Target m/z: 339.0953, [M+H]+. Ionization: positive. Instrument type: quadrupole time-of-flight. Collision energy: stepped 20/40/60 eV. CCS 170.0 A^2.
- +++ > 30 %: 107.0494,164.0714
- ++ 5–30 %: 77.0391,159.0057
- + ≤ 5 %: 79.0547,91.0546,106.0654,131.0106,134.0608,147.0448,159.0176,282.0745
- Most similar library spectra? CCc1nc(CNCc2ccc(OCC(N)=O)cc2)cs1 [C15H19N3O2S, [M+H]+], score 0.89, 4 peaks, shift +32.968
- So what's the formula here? C16H13F3N2O3
- What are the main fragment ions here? 159.0057 C7H2F3O+; 107.0494 C7H7O+; 77.0391 C6H5+
- What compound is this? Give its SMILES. NC(=O)COc1cccc(CNC(=O)c2cc(F)c(F)c(F)c2)c1
